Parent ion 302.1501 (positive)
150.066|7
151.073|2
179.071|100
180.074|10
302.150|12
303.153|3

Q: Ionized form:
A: [M+H]+
Q: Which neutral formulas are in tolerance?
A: C16H19N3O3 (+0.6 ppm), C9H25ClN5O2P (-2.0 ppm), C16H19F4N (-8.4 ppm); 31 CHNOPSFCl formulas within 10 ppm
Q: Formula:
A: C16H19N3O3
Q: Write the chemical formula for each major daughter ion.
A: 179.071 C10H11O3+, 150.066 C7H8N3O+
Q: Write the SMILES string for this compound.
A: COc1cc(C)c(C(=O)N2CCc3[nH]ncc3C2)cc1OC
Q: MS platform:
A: Bruker timsTOF Pro 2
Q: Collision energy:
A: 20 eV
Q: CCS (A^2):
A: 173.6
